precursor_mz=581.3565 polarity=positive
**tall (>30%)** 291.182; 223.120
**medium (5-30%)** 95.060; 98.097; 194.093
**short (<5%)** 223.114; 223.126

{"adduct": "[2M+H]+", "formula": "C15H22N4O2", "fragments": "291.182 C15H23N4O2+, 223.120 C10H15N4O2+, 194.093 C9H12N3O2+, 98.097 C6H12N+, 95.060 C5H7N2+", "name": "1-cyclopentyl-N-[(1-methyl-1H-pyrazol-5-yl)methyl]-5-oxopyrrolidine-3-carboxamide", "smiles": "N1(C2CCCC2)CC(C(=O)NCc2ccnn2C)CC1=O", "instrument": "Bruker timsTOF Pro 2", "collision_energy": "40 eV", "ccs": "232.1"}
